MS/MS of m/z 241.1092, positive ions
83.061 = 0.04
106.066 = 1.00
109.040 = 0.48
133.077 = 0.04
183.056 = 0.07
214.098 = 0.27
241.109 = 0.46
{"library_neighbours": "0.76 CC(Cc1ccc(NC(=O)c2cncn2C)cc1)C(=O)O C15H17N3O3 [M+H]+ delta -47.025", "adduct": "[M+H]+", "formula": "C13H12N4O", "fragments": "214.098 C12H12N3O+, 109.040 C5H5N2O+, 106.066 C7H8N+", "neutral_losses": "CHN (hydrogen cyanide) to 214.098", "smiles": "Cc1[nH]ncc1C(=O)Nc1ccc(CC#N)cc1", "instrument": "Bruker timsTOF Pro 2", "collision_energy": "20 eV"}
